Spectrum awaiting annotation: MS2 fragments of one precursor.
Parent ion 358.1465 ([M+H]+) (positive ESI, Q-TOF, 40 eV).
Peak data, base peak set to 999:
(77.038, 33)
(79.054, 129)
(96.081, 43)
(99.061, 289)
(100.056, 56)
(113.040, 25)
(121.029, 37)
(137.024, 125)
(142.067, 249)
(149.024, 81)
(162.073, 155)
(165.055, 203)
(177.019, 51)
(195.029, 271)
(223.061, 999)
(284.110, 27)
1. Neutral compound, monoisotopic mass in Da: 357.1388
2. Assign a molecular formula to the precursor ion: C17H22F2NO5+
3. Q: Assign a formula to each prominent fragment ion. 223.061 C11H11O5+; 195.029 C9H7O5+; 165.055 C9H9O3+; 142.067 C7H9FNO+; 99.061 C6H8F+
4. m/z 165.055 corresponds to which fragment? C9H9O3+
5. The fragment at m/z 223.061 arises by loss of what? C6H11F2N
6. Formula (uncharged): C17H21F2NO5
7. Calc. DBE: 7
8. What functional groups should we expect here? carboxylic acid; amide; benzene ring
9. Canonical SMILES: CCOc1cc(C(=O)N2CCCC(F)(F)CC2)ccc1OCC(=O)O
